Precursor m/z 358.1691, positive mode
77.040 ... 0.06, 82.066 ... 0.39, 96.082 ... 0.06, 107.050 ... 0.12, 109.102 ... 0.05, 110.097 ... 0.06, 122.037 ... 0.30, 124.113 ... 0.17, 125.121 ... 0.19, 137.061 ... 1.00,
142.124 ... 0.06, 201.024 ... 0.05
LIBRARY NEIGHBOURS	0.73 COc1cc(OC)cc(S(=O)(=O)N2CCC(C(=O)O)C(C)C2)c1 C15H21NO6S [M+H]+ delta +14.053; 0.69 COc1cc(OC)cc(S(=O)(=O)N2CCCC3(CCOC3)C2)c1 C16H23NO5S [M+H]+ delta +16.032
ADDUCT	[M+H]+
CANDIDATE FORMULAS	C17H27NO5S (+2.3 ppm), C20H24ClN3O (+2.9 ppm), C14H26ClF2N3O3 (-3.5 ppm); 53 CHNOPSFCl formulas within 10 ppm
FORMULA	C17H27NO5S
FRAGMENTS	137.061 C8H9O2+, 125.121 C8H15N+, 124.113 C8H14N+, 122.037 C7H6O2+, 82.066 C5H8N+
GROUPS	methoxy, sulfonamide, benzene ring
SMILES	COCCC1CCCCN(S(=O)(=O)c2cc(OC)cc(OC)c2)C1
NAME	1-(3,5-dimethoxybenzenesulfonyl)-3-(2-methoxyethyl)azepane
INSTRUMENT	Bruker timsTOF Pro 2
COLLISION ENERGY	40 eV
CCS	178.3
